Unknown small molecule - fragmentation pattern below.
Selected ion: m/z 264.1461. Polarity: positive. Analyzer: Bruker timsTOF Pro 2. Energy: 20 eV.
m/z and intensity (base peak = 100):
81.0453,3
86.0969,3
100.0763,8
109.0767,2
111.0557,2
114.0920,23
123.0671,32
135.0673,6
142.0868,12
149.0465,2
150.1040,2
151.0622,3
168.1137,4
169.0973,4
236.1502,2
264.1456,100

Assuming [M+H]+, subtracting the adduct gives 264.1461 - 1.0073 = 263.1388 Da for the neutral.
Tolerance 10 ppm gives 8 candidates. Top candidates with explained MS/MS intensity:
C9H18FN5O3 -2.1 ppm, 100%
C12H17N5O2 +2.3 ppm, 100%
C10H22N3O3P -4.0 ppm, 100%
C11H22ClN3O2 -4.7 ppm, 86%
Parsimony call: C12H17N5O2 (+2.3 ppm, RDBE 7) beats C9H18FN5O3, which covers the fragments equally but needs more heteroatom kinds.
Diagnostic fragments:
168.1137 C8H14N3O+, loss of C4H4N2O
135.0673 C6H7N4+, loss of C6H11NO2
123.0671 C5H7N4+, loss of C7H11NO2
114.0920 C6H12NO+, loss of C6H6N4O
100.0763 C5H10NO+, loss of C7H8N4O; methylene-morpholinium
Fragment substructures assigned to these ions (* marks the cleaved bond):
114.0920 *C1CN(C)CC(C)O1
Compound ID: (2R,6R)-2,4-dimethyl-6-{3-[(1H-pyrazol-1-yl)methyl]-1,2,4-oxadiazol-5-yl}morpholine; molecular formula C12H17N5O2; SMILES n1c(Cn2cccn2)noc1C1CN(C)CC(C)O1
